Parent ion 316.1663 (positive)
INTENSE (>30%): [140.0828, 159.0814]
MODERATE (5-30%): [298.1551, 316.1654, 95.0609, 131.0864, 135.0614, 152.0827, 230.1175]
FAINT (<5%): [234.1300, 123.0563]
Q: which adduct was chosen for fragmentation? [M+H]+. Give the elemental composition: C17H21N3O3. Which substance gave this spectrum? 2-[(3-methylphenyl)methyl]-3-[2-(1H-pyrazol-1-yl)propanamido]propanoic acid. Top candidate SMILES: C(=O)(O)C(CNC(=O)C(C)n1cccn1)Cc1cccc(C)c1. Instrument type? Bruker timsTOF Pro 2. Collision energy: 20 eV. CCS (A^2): 171.0.
